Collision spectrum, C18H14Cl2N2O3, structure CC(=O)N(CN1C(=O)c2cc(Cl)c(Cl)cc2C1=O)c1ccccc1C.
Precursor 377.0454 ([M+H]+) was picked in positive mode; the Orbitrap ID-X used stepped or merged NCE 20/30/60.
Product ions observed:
strong (>30%): 120.0806 227.9613
medium (5-30%): 162.0913 200.9501 335.0346
weak (<5%): 197.9504 377.0448 91.0539 172.9552 317.0244
